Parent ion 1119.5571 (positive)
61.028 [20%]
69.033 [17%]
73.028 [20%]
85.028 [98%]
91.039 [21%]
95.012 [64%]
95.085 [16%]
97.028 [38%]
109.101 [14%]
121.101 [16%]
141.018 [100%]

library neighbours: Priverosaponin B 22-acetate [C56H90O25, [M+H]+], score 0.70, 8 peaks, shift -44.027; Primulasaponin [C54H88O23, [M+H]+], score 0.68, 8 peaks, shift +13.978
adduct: [M+H]+
neutral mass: 1118.5509
formula: C54H86O24
fragments: 141.018 C6H5O4+, 97.028 C5H5O2+, 95.012 C5H3O2+, 91.039 C3H7O3+, 85.028 C4H5O2+, 73.028 C3H5O2+, 69.033 C4H5O+, 61.028 C2H5O2+
rdbe: 12
class: Prenol lipids / Terpene glycosides
smiles: CC1(C)CCC2(C(=O)OC3OC(CO)C(O)C(O)C3O)CCC3(C)C(=CCC4C5(C)CCC(OC6OC(C(=O)O)C(OC7OC(CO)C(O)C(O)C7O)C(OC7OC(CO)C(O)C(O)C7O)C6O)C(C)(C)C5CCC43C)C2C1
instrument: Orbitrap ID-X
collision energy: NCE 60%
